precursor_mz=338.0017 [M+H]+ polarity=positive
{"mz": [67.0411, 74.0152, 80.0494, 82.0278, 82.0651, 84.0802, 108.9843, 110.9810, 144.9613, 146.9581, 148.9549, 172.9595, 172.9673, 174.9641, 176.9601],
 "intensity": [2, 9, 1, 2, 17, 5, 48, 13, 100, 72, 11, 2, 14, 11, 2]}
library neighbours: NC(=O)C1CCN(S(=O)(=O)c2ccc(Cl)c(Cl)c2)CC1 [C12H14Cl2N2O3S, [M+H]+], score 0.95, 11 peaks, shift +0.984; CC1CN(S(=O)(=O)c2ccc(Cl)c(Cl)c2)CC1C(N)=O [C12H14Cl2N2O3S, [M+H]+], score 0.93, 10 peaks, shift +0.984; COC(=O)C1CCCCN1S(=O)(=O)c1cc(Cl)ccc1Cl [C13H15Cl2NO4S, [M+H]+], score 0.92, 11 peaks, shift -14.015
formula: C12H13Cl2NO4S
fragments: 144.9613 C6H3Cl2+; 108.9843 C6H2Cl+; 82.0651 C5H8N+
smiles: O=C(O)C1CCN(S(=O)(=O)c2cc(Cl)cc(Cl)c2)CC1
instrument: Bruker timsTOF Pro 2
collision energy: 60 eV
ccs: 168.4
